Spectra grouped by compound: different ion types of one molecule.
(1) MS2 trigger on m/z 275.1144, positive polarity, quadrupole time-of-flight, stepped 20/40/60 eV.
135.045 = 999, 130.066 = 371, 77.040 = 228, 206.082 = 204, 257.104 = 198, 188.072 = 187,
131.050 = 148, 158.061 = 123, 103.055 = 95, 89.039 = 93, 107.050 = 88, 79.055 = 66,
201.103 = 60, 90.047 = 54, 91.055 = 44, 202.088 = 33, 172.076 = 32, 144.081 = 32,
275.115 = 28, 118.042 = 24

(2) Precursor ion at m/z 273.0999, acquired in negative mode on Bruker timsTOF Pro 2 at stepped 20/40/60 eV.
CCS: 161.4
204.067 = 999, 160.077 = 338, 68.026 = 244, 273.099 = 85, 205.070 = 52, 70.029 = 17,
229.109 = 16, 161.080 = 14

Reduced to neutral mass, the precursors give 274.1071 from 275.1144 as [M+H]+, 274.1072 from 273.0999 as [M-H]-.
1. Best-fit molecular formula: C13H14N4O3
2. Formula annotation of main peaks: from the [M+H]+ precursor, 257.104 C13H13N4O2+, 206.082 C11H12NO3+, 135.045 C8H7O2+, 130.066 C9H8N+, 77.040 C6H5+
3. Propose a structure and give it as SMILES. O=C(CCn1ccnn1)NCc1cccc(C(=O)O)c1
